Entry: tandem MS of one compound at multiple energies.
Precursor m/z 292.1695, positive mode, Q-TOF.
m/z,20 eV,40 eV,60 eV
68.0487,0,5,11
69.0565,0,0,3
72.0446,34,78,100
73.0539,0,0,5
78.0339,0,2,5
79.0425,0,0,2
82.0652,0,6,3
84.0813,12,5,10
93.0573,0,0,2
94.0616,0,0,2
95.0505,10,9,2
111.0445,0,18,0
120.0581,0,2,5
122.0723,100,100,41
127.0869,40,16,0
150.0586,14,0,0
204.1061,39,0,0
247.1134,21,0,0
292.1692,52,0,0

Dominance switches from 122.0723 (C6H8N3+) to 72.0446 (C3H6NO+) across the collision energy range.
{"adduct": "[M+H]+", "fragments": "247.1134 C10H19N2O3S+, 204.1061 C9H18NO2S+, 150.0586 C5H12NO2S+, 127.0869 C6H11N2O+, 122.0723 C6H8N3+, 95.0505 C6H7O+, 84.0813 C5H10N+, 72.0446 C3H6NO+", "formula": "C12H25N3O3S", "smiles": "CC(C)CS(=O)(=O)N1CCC(NC(=O)N(C)C)CC1"}
